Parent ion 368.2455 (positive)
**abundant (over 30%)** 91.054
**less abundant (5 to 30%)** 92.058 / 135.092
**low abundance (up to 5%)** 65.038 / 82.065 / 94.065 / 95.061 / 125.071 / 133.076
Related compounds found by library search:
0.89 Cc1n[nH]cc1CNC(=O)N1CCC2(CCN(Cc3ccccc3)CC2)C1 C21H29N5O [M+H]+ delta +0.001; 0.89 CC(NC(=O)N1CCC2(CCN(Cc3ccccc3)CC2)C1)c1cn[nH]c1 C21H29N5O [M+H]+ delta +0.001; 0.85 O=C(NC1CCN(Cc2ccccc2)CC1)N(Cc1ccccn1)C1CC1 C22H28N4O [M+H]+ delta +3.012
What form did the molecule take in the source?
[M+H]+
Monoisotopic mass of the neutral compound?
367.2372
MolecularFormula:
C21H29N5O
Assign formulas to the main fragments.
135.092 C8H11N2+; 125.071 C6H9N2O+; 95.061 C5H7N2+; 94.065 C6H8N+; 91.054 C7H7+
Anything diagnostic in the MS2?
91.054 = benzyl/tropylium
Groups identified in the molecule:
tertiary amine, urea, benzene ring, pyrrolidine, pyrazole
Structure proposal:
Cn1cc(C2CCN(C(=O)NCC3CCN(Cc4ccccc4)C3)C2)cn1
Instrument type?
Bruker timsTOF Pro 2
Which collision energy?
60 eV
Collision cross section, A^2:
188.9
